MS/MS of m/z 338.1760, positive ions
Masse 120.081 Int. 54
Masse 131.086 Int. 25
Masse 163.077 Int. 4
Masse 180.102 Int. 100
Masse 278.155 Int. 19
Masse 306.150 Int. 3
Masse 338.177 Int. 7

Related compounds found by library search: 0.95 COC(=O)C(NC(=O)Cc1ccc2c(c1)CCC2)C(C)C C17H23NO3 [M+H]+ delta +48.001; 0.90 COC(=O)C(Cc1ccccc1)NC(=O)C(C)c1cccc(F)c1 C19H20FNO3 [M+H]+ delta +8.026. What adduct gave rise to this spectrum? [M+H]+. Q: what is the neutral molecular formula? C21H23NO3. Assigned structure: COC(=O)C(Cc1ccccc1)NC(=O)Cc1ccc2c(c1)CCC2. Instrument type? Bruker timsTOF Pro 2. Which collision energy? 20 eV. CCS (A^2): 176.4.
